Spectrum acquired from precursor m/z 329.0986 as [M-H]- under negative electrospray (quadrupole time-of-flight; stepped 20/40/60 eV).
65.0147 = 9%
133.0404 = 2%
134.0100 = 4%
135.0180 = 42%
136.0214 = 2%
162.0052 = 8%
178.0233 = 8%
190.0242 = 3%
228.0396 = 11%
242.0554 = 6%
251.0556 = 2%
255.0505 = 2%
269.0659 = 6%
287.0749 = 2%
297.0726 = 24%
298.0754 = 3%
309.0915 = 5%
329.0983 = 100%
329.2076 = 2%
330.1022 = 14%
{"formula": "C12H13F3N6O2", "precursor_ion": "C12H12F3N6O2-", "groups": "amide; methoxy; pyrrolidine; pyrazole; trifluoromethyl", "smiles": "COC1CN(C(=O)c2cc(C(F)(F)F)n[nH]2)CC1c1c[nH]nn1"}
